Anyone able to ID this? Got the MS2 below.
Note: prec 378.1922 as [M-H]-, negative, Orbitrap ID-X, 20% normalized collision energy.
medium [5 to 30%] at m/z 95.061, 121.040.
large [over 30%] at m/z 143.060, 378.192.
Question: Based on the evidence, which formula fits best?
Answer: C21H25N5O2
Question: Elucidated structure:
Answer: Cc1cc(CC(=O)NC2CC(Cn3ccnc3-c3ccccc3)CC2O)n[nH]1
